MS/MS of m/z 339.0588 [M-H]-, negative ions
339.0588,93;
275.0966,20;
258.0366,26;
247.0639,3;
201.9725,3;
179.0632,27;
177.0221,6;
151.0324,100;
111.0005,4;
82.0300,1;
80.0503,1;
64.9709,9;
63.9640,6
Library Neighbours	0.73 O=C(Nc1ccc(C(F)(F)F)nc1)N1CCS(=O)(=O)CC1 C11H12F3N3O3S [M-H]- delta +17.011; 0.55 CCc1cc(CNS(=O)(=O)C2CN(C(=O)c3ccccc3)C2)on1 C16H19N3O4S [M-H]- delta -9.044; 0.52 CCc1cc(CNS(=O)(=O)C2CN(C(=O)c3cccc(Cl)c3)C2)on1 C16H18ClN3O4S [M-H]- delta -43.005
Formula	C15H17ClN2O3S
Precursor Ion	C15H16ClN2O3S-
Fragments	258.0366 C11H13ClNO2S-, 179.0632 C11H12Cl-, 151.0324 C9H8Cl-, 111.0005 C6H4Cl-, 64.9709 HO2S-, 63.9640 O2S-
Smiles	O=S(=O)(Cc1ccon1)NC(c1ccc(Cl)cc1)C1CCC1
Instrument	Bruker timsTOF Pro 2
Collision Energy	stepped 20/40/60 eV
Ccs	175.7
